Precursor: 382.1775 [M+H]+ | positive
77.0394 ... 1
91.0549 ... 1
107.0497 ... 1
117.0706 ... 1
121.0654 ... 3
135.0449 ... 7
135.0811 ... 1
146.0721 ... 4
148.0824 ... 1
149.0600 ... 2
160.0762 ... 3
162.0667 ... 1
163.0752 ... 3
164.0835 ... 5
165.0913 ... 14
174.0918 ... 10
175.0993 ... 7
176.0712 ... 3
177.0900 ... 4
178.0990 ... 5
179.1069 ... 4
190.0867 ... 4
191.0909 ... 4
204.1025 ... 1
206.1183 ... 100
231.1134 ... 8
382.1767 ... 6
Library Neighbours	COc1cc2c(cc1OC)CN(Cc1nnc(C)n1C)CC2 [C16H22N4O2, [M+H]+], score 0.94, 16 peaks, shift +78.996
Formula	C21H23N3O4
Fragments	206.1183 C12H16NO2+, 174.0918 C11H12NO+, 165.0913 C10H13O2+
Smiles	COc1ccc(-c2nc(CN3CCc4cc(OC)c(OC)cc4C3)no2)cc1
Instrument	Bruker timsTOF Pro 2
Collision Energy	20/40/60 eV combined
